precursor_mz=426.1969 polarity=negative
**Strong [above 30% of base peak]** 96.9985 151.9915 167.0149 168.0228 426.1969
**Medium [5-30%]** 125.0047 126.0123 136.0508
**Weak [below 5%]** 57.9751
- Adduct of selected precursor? [M-H]-
- Elemental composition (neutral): C22H29N5O2S
- What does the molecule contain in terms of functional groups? amide; tertiary amine; thioether; benzene ring; piperazine
- Any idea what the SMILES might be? CC(=O)Nc1ccc(SCCCC(=O)N2CCN(CCc3ccccc3)CC2)nn1
- MS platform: Orbitrap ID-X
- Energy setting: stepped or merged NCE 20/45/60
